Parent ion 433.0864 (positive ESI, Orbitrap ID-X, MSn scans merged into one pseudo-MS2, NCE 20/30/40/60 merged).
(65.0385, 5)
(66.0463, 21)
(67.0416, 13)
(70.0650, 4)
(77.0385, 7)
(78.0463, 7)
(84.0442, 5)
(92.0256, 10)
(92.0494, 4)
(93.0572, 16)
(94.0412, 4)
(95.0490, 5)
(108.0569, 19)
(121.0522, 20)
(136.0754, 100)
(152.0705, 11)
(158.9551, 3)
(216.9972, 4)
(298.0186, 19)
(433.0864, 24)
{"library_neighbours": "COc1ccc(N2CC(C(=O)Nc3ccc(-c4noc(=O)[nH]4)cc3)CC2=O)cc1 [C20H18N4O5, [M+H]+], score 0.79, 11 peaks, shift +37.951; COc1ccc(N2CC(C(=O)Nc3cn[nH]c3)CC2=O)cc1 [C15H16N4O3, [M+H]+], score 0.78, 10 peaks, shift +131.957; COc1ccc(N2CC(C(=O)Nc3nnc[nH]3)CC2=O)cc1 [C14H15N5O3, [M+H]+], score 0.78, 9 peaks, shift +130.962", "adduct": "[M+H]+", "formula": "C19H21BrN4O3", "groups": "amide; lactam; methoxy; benzene ring; pyrazole; aryl bromide", "smiles": "COc1ccc(N2CC(C(=O)N3CC(Cn4cc(Br)cn4)C3)CC2=O)cc1"}
